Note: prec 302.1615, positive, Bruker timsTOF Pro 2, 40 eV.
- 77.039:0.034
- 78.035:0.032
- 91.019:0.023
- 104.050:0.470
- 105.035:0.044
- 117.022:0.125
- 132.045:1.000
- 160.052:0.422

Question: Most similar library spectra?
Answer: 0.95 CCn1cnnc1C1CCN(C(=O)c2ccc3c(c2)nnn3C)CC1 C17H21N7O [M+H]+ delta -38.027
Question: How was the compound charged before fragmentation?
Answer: [M+H]+
Question: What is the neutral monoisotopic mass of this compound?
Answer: 301.1539
Question: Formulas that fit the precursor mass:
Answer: C15H19N5O2 (+1.2 ppm), C13H24N3O3P (-4.3 ppm), C13H18F3N5 (+9.3 ppm); 22 CHNOPSFCl formulas within 10 ppm
Question: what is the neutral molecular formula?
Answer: C15H19N5O2
Question: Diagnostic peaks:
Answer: 105.035 = benzoyl; 77.039 = phenyl
Question: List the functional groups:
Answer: amide; lactam; benzene ring
Question: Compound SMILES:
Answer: CCN1CCCN(C(=O)c2ccc3c(c2)nnn3C)CC1=O
